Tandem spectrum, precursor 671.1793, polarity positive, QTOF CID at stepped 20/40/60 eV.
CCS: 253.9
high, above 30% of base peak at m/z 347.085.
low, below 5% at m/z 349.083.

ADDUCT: [2M+Na]+
FORMULA: C15H17FN2O3S
